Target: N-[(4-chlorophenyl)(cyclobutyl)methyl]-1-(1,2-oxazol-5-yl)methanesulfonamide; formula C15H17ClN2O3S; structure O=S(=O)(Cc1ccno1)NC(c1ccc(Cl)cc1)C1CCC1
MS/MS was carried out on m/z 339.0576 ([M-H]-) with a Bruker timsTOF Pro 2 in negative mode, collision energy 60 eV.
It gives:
63.963 100 O2S-
64.971 73 HO2S-
77.965 24 NO2S-
78.973 4 HNO2S-
78.986 25 CH3O2S-
82.031 10 C4H4NO-
111.001 61 C6H4Cl-
CCS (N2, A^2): 175.4
